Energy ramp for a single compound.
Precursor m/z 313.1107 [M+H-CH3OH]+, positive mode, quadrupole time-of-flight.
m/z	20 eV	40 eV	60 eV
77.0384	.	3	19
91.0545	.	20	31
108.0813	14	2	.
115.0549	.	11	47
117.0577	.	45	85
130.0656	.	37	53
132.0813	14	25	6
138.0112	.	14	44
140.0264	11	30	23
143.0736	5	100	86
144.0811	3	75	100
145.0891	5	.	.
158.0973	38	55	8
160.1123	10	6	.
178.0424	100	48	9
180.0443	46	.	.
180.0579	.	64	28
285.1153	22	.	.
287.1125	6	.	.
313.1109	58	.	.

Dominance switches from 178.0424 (C10H9ClN+) to 144.0811 (C10H10N+) across the collision energy range.
Formula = C19H21ClN2O2
Smiles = COCc1cccc(NC2CCCN(c3ccccc3Cl)C2=O)c1
